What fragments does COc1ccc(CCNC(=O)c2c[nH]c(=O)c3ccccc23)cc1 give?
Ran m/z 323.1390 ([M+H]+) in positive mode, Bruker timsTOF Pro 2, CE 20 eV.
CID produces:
172.0401|100
323.1387|31
135.0815|29
152.1075|7
Ion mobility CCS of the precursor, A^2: 176.8
